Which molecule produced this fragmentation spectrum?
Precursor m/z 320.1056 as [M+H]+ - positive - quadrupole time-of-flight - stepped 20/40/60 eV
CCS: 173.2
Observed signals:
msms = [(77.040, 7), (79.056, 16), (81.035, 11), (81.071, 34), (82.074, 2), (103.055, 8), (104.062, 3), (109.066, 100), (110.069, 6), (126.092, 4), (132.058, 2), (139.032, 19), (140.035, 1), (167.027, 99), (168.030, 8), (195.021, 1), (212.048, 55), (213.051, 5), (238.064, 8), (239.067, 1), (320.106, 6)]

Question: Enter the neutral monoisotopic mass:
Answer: 319.0975
Question: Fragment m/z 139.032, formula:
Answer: C8H8Cl+
Question: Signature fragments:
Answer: 77.040 = phenyl
Question: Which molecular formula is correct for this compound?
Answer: C17H18ClNO3
Question: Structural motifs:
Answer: amide, benzene ring, furan, aryl chloride
Question: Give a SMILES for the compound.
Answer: CC(Cc1ccco1)NC(=O)Cc1cc(Cl)cc2c1OCC2
